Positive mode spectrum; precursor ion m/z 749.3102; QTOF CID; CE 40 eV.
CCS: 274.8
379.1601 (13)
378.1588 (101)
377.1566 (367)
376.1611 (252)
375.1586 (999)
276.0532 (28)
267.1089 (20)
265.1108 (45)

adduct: [2M+H]+
neutral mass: 374.1510
formula: C19H23ClN4O2
fragments: 375.1586 C19H24ClN4O2+; 265.1108 C14H18ClN2O+
smiles: CC1CCCCN1C(=O)c1ccc(NCc2noc(C3CC3)n2)cc1Cl
name: 3-chloro-N-[(5-cyclopropyl-1,2,4-oxadiazol-3-yl)methyl]-4-(2-methylpiperidine-1-carbonyl)aniline
